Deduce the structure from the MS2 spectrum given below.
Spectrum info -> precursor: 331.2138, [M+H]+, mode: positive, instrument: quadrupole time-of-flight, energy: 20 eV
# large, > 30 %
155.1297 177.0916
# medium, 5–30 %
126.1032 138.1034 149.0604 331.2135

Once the [M+H]+ adduct is accounted for, M = 331.2138 - 1.0073 = 330.2065 Da.
Of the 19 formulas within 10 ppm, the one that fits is C18H26N4O2 (+2.9 ppm, RDBE 8).
Assigned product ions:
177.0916 C11H13O2+, loss of C7H14N4
155.1297 C7H15N4+, loss of C11H12O2
149.0604 C9H9O2+, loss of C9H18N4
138.1034 C7H12N3+, loss of C11H15NO2
126.1032 C6H12N3+, loss of C12H15NO2
Explained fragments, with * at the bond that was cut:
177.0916 *C(CC)c1ccc2c(c1)OCCO2
155.1297 *NCc1nnc(C)n1CCC
149.0604 *C(*)c1ccc2c(c1)OCCO2
138.1034 *Cc1nnc(C)n1CCC
Identified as CCCn1c(C)nnc1CNC(CC)c1ccc2c(c1)OCCO2 (molecular formula C18H26N4O2).
